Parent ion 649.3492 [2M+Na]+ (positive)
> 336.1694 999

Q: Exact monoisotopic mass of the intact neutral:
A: 313.1790
Q: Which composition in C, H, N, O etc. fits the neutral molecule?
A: C18H23N3O2
Q: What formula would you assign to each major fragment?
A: 336.1694 C18H23N3NaO2+
Q: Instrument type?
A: Bruker timsTOF Pro 2
Q: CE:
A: 20 eV
Q: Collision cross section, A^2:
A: 241.1
